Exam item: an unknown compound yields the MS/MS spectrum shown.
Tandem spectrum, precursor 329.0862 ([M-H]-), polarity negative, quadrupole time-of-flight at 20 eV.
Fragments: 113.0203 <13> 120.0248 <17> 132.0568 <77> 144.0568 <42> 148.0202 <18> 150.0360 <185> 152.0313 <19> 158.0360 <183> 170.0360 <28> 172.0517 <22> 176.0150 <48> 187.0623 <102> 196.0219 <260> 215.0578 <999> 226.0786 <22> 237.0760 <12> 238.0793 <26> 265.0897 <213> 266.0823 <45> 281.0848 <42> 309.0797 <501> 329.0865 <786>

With [M-H]- as the ion type, we get M = 329.0862 + 1.0073 = 330.0935.
Searched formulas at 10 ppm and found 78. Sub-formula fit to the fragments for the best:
C13H13F3N4O3 -1.5 ppm, 99%
C16H12F2N4O2 +2.0 ppm, 100%
C14H17F2N2O3P -3.1 ppm, 100%
C15H17ClF2N2O2 -3.6 ppm, 100%
C11H13ClF2N8 +4.5 ppm, 94%
Fragment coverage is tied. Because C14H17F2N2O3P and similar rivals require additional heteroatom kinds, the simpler C16H12F2N4O2 is chosen (+2.0 ppm; RDBE 12).
My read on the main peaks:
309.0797 C16H10FN4O2-, loss of hydrogen fluoride (FH)
265.0897 C15H10FN4-, loss of CHFO2
215.0578 C10H7N4O2-, loss of C6H4F2
196.0219 C9H4F2NO2-, loss of C7H7N3
187.0623 C9H7N4O-, loss of C7H4F2O
176.0150 C9H3FNO2-, loss of C7H8FN3
158.0360 C8H4N3O-, loss of C8H7F2NO
150.0360 C8H5FNO-, loss of C8H6FN3O
132.0568 C7H6N3-, loss of C9H5F2NO2
Output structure O=C(CNC(=O)c1ccc(F)cc1F)Nc1ccc2c[nH]nc2c1, formula C16H12F2N4O2.
